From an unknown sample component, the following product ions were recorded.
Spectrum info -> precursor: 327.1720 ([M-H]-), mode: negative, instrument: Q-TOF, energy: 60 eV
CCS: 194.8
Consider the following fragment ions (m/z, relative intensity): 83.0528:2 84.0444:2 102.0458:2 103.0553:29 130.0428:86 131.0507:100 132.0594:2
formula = C19H24N2O3
smiles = O=C(NC1CCc2c(O)cccc21)C1CCN(C(=O)C2CC2)CC1
